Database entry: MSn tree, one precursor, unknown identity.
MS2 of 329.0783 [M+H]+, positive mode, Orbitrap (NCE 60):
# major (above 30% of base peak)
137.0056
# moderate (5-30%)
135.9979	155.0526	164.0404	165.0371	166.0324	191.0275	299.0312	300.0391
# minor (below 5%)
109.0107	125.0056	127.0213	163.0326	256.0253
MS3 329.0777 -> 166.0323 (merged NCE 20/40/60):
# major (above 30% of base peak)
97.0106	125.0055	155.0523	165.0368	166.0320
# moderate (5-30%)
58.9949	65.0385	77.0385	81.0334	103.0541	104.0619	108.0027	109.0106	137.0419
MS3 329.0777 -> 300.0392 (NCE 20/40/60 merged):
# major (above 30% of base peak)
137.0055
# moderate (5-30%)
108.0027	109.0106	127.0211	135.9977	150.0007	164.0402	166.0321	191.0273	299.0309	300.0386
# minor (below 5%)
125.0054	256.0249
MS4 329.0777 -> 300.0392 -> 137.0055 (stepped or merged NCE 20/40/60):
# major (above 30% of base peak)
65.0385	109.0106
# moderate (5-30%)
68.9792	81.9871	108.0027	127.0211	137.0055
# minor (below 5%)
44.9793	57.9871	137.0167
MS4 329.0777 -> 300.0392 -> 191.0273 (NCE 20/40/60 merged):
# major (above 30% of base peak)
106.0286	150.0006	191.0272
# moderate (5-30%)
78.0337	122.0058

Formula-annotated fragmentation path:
C17H17N2OS2+ -(C9H9NS)-> C8H8NOS+
C17H17N2OS2+ -(C2H5)-> C15H12N2OS2+ -(C8H7N2S)-> C7H5OS+
C17H17N2OS2+ -(C2H5)-> C15H12N2OS2+ -(C6H5S)-> C9H7N2OS+
- Suggest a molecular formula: C17H16N2OS2
- Tentative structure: CCSc1cccc(C(=O)Nc2ccc3nc(C)sc3c2)c1
